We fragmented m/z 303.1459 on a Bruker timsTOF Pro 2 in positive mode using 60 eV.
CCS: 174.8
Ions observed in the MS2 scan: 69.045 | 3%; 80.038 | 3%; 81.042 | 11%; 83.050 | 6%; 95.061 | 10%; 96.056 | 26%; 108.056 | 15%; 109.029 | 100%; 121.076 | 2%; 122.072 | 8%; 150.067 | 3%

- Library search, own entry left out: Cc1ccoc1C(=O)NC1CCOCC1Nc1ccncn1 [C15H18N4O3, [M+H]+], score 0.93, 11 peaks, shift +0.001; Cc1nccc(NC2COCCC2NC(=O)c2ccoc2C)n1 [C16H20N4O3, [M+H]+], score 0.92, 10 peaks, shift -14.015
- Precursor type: [M+H]+
- Formulas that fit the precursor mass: C12H19FN4O4 (-1.4 ppm), C15H18N4O3 (+2.4 ppm), C10H19ClN8O (+5.3 ppm); 32 CHNOPSFCl formulas within 10 ppm
- Identify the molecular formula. C15H18N4O3
- What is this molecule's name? 4-methyl-N-[(3S,4S)-3-[(pyrimidin-4-yl)amino]oxan-4-yl]furan-3-carboxamide
- Structure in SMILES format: Cc1cocc1C(=O)NC1CCOCC1Nc1ccncn1
